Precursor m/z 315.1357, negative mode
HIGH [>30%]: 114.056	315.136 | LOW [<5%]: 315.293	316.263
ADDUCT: [M-H]-
NEUTRAL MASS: 316.1423
FORMULA: C17H20N2O4
PRECURSOR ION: C17H19N2O4-
FRAGMENTS: 114.056 C5H8NO2-
RDBE: 9
SMILES: O=C(O)C1CCN(C(=O)Cc2ccc(N3CCCC3=O)cc2)C1
INSTRUMENT: Bruker timsTOF Pro 2
COLLISION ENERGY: 20 eV
CCS: 185.5
